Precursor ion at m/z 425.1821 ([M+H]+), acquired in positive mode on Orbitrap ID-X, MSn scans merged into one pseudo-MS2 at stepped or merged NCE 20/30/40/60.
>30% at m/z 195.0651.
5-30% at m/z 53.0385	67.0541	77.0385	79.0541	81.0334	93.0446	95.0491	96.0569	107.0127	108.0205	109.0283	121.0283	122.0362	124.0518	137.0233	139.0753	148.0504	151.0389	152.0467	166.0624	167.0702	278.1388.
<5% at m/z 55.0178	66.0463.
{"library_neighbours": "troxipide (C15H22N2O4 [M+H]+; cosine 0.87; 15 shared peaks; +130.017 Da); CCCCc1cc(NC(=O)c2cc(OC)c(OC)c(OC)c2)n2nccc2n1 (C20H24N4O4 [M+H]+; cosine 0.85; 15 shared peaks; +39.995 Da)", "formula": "C22H24N4O5"}
